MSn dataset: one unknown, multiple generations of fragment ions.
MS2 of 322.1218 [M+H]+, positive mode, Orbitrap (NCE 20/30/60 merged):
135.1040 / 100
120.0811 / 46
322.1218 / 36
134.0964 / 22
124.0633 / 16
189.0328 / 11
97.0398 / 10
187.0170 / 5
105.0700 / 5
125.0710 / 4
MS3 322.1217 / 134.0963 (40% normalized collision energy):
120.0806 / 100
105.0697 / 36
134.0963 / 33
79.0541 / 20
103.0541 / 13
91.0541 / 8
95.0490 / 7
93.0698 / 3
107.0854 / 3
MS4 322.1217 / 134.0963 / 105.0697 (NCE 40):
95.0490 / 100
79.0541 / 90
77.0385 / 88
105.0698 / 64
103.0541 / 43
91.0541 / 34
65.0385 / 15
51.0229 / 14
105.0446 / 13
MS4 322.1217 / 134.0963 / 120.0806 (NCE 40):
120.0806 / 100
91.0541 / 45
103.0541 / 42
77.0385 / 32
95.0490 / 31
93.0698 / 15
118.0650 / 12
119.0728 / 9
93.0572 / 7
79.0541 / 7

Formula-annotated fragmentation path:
C15H20N3O3S+, minus C6H8N2O3S gives C9H12N+, minus CH3N gives C8H9+
C15H20N3O3S+, minus C6H8N2O3S gives C9H12N+, minus CH2 gives C8H10N+
Formula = C15H19N3O3S
Smiles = C1CCn2ncc(S(=O)(=O)N(C)c3cccc(C)c3C)c2O1
